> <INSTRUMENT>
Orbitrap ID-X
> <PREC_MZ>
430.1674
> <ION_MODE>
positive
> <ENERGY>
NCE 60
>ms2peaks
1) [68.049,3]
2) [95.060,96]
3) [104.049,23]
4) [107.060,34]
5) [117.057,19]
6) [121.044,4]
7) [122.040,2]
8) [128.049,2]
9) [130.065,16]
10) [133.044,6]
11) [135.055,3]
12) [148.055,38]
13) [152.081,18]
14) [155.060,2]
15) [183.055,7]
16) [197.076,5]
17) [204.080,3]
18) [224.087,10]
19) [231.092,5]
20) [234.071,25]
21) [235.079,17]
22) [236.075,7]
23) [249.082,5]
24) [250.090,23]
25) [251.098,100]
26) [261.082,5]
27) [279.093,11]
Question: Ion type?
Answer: [M+H]+
Question: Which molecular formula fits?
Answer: C24H20FN5O2
Question: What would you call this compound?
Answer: 2-[3-(4-fluorophenyl)-1-phenyl-1H-pyrazol-4-yl]-N-{[(pyridin-3-yl)carbamoyl]methyl}acetamide
Question: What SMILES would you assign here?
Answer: O=C(Cc1cn(-c2ccccc2)nc1-c1ccc(F)cc1)NCC(=O)Nc1cccnc1
